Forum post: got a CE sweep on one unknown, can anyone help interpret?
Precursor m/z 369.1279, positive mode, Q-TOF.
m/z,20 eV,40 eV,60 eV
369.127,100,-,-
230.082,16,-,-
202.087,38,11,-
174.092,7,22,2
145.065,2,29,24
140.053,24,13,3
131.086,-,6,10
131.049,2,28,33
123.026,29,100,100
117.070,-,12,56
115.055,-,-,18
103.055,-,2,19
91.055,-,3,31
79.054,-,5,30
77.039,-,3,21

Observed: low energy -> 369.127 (C20H21N2O3S+) base peak; high energy -> 123.026 (C7H7S+) base peak.
adduct	[M+H]+
fragments	230.082 C13H12NO3+, 202.087 C12H12NO2+, 174.092 C11H12NO+, 145.065 C10H9O+, 140.053 C7H10NS+, 131.086 C10H11+, 131.049 C9H7O+, 123.026 C7H7S+
formula	C20H20N2O3S
smiles	CC1(c2ccccc2)CC(=O)N(CC(=O)N2CCc3sccc3C2)C1=O
